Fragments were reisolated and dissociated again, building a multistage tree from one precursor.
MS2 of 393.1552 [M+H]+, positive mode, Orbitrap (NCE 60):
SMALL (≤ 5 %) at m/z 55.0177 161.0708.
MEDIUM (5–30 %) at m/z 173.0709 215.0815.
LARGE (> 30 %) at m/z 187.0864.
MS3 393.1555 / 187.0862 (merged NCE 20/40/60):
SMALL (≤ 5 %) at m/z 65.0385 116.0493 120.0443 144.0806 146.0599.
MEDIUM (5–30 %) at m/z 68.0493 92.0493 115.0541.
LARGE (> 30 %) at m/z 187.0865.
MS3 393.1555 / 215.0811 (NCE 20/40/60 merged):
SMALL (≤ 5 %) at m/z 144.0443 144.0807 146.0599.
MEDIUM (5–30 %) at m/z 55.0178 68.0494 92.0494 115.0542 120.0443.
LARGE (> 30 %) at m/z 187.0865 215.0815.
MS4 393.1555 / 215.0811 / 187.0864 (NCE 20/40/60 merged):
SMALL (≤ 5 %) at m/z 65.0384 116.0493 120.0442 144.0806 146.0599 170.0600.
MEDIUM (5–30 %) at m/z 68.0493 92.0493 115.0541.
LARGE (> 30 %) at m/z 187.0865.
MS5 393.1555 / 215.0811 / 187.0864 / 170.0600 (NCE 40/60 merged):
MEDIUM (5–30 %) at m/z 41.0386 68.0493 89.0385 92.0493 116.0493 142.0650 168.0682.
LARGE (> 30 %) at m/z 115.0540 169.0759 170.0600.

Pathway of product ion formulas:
C21H21N4O4+, minus C10H10N2O3 gives C11H11N2O+
C21H21N4O4+, minus C9H10N2O2 gives C12H11N2O2+, minus CO gives C11H11N2O+, minus H3N gives C11H8NO+
Which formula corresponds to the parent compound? C21H20N4O4
Proposed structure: c1cccc2[nH]c(CCCC(=O)Nc3ccc4c(c3)OCC(=O)N4C)nc(=O)c12
